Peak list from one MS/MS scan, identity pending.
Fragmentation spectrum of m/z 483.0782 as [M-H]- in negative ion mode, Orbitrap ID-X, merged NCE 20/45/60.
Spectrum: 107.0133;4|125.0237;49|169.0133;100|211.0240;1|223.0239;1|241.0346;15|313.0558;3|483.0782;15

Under [M-H]-, neutral M equals 483.0782 + 1.0073 = 484.0855 Da.
There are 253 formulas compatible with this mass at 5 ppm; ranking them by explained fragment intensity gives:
C20H11F3N8O4 -0.1 ppm, 100%
C15H17N8O9P -0.3 ppm, 100%
C16H16F4N4O9 +0.3 ppm, 100%
C20H20O14 +0.4 ppm, 100%
Result: C20H20O14 (+0.4 ppm, RDBE 11). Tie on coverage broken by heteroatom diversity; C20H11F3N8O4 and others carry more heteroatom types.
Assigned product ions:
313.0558 C13H13O9-, loss of C7H6O5
241.0346 C10H9O7-, loss of C10H10O7
169.0133 C7H5O5-, loss of C13H14O9; gallate
125.0237 C6H5O3-, loss of C14H14O11
107.0133 C6H3O2-, loss of C14H16O12
Origin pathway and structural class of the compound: Shikimates and Phenylpropanoids > Phenolic acids (C6-C1) > Gallotannins
The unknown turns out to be Hamamelitannin; its formula is C20H20O14 and its SMILES is O=C(OCC1OC(O)C(O)(COC(=O)c2cc(O)c(O)c(O)c2)C1O)c1cc(O)c(O)c(O)c1.
